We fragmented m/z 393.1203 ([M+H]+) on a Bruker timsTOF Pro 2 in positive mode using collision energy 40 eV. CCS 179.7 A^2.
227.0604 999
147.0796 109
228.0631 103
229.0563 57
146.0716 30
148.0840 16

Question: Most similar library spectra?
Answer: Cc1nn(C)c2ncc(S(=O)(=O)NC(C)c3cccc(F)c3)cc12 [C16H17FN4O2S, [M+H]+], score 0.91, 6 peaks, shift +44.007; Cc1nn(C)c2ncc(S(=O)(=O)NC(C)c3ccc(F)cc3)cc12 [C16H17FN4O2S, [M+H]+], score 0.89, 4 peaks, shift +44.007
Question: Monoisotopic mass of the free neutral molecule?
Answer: 392.1119
Question: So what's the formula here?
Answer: C18H18F2N4O2S
Question: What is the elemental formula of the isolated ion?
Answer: C18H19F2N4O2S+
Question: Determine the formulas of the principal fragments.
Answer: 146.0716 C8H8N3+
Question: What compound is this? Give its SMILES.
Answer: Cc1nn(C)c2ncc(S(=O)(=O)NC3(c4ccc(F)cc4F)CCC3)cc12
